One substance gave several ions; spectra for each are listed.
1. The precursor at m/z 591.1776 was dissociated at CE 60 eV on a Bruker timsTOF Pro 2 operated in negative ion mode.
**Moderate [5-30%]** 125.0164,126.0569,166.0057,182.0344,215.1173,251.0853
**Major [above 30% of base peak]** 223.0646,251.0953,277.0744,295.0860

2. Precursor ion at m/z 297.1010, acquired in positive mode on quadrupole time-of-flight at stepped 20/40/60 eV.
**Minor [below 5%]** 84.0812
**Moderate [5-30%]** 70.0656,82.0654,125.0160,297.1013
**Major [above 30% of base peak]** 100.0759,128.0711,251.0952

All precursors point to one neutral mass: 296.0924 from 591.1776 as [2M-H]-, 296.0937 from 297.1010 as [M+H]+.
Question: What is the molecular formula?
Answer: C14H17ClN2O3
Question: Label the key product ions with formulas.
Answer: from the [2M-H]- precursor, 295.0860 C14H16ClN2O3-, 277.0744 C14H14ClN2O2-, 251.0953 C13H16ClN2O-, 223.0646 C11H12ClN2O-, 126.0569 C6H8NO2-
Question: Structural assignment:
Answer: O=C(CN1CCCC1C(=O)O)NCc1cccc(Cl)c1
Question: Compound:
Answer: 1-({[(3-chlorophenyl)methyl]carbamoyl}methyl)pyrrolidine-2-carboxylic acid
